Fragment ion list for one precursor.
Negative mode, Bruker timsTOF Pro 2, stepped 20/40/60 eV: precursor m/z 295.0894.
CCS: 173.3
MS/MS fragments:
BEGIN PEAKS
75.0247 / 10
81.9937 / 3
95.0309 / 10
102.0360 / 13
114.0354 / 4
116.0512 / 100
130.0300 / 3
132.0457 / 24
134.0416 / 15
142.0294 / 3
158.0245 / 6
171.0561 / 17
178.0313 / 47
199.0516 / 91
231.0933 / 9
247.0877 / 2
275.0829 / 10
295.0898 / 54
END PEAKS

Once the [M-H]- adduct is accounted for, M = 295.0894 + 1.0073 = 296.0967 Da.
With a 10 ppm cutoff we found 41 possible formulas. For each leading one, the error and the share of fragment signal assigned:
C17H13FN2O2 +1.9 ppm, 100%
C14H14F2N2O3 -1.9 ppm, 100%
C7H11F3N8O2 +3.3 ppm, 100%
C12H14ClFN6 +4.8 ppm, 99%
C17H13FN2O2 and C14H14F2N2O3 tie on the fragments. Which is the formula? C17H13FN2O2 (+1.9 ppm, RDBE 12).
Candidate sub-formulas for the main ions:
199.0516 C11H7N2O2-, loss of C6H5F
178.0313 C9H5FNO2-, loss of C8H7N
171.0561 C10H7N2O-, loss of C7H5FO
134.0416 C8H5FN-, loss of C9H7NO2
132.0457 C8H6NO-, loss of C9H6FNO
Annotated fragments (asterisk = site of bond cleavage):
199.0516 *C(=O)NCC(=O)Nc1cccc(C#C)c1
178.0313 *C(=O)CNC(=O)c1ccccc1F
171.0561 *NCC(=O)Nc1cccc(C#C)c1
These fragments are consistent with N-(3-ethynylphenyl)-2-[(2-fluorophenyl)formamido]acetamide, C17H13FN2O2 (C#Cc1cccc(NC(=O)CNC(=O)c2ccccc2F)c1).
